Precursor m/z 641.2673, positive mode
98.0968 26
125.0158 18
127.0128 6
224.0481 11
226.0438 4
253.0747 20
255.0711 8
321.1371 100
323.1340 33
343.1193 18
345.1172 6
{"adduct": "[2M+H]+", "formula": "C17H21ClN2O2", "rdbe": "8", "groups": "amide, lactam, benzene ring, aryl chloride", "smiles": "O=C(NCc1ccccc1Cl)C1CC(=O)N(C2CCCC2)C1", "instrument": "Bruker timsTOF Pro 2", "collision_energy": "20/40/60 eV combined", "ccs": "251.5"}
